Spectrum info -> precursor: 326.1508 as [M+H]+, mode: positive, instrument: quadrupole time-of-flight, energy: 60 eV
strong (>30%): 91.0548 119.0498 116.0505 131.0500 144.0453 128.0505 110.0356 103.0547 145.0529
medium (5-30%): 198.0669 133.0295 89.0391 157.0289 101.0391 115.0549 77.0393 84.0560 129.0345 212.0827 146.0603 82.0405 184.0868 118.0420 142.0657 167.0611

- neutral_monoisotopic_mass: 325.1426
- What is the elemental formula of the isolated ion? C18H20N3O3+
- Major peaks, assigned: 119.0498 C8H7O+, 116.0505 C8H6N+, 91.0548 C7H7+
- Which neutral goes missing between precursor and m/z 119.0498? C10H13N3O2
- Best-fit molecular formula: C18H19N3O3
- How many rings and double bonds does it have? 11
- Structural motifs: lactone, amide, benzene ring, pyrazole
- Structure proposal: O=C1OC(C(=O)Nc2ccnn2C2CCCC2)Cc2ccccc21
